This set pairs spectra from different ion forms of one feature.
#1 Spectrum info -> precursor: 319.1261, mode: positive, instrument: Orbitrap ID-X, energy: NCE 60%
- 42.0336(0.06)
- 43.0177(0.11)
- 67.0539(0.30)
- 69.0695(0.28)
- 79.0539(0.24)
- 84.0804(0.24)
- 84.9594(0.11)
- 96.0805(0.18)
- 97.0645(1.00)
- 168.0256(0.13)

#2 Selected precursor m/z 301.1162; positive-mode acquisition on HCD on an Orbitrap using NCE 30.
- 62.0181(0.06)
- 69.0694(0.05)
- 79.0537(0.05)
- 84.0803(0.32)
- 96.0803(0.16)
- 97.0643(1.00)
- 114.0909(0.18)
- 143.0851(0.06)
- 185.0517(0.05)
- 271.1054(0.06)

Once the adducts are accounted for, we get 318.1188 from 319.1261 as [M+H]+; 318.1195 from 301.1162 as [M+H-H2O]+.
Q: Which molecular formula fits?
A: C14H17F3N2O3
Q: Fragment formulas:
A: from the [M+H-H2O]+ precursor, 271.1054 C13H14F3N2O+, 114.0909 C6H12NO+, 97.0643 C6H9O+, 96.0803 C6H10N+, 84.0803 C5H10N+
Q: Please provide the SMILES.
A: c1(C(F)(F)F)ccccc1NC(=O)NCC1(O)CCOCC1
